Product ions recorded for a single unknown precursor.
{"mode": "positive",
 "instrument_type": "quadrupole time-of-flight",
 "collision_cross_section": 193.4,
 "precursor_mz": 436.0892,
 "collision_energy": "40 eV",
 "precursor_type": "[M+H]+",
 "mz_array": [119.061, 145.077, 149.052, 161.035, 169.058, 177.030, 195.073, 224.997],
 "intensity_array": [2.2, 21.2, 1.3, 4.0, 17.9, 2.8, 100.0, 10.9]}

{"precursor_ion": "C18H16F2N5O4S+", "formula": "C18H15F2N5O4S", "smiles": "c1(=O)[nH]c(=O)[nH]c2ccc(S(=O)(=O)NC(C)c3nc4ccccc4n3C(F)F)cc12", "name": "N-{1-[1-(difluoromethyl)-1H-1,3-benzodiazol-2-yl]ethyl}-2,4-dioxo-1,2,3,4-tetrahydroquinazoline-6-sulfonamide"}
